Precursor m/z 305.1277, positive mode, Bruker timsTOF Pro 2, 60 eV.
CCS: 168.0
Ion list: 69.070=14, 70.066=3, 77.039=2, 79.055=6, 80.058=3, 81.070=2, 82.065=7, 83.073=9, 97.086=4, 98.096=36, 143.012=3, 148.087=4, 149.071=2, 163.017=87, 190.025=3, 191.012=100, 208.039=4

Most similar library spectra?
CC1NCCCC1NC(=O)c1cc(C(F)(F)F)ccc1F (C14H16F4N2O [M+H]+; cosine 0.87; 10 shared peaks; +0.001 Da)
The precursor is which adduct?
[M+H]+
Candidate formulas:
C14H16F4N2O (+1.8 ppm), C10H23F2N2O2PS (+6.0 ppm), C7H19F2N6O3P (-6.6 ppm), C10H23Cl2FN4O (-9.4 ppm); 43 CHNOPSFCl formulas within 10 ppm
Q: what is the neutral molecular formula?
C14H16F4N2O
Compound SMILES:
c1(C(F)(F)F)ccc(F)c(C(=O)NC2CCNCC2C)c1
